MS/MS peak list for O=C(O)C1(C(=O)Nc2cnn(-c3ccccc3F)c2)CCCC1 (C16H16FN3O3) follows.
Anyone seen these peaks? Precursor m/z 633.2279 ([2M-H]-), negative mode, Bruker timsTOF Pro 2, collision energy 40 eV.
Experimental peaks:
```text
316.1101 = 0.11
272.1207 = 1.00
245.1096 = 0.77
176.0633 = 0.32
149.0516 = 0.03
```
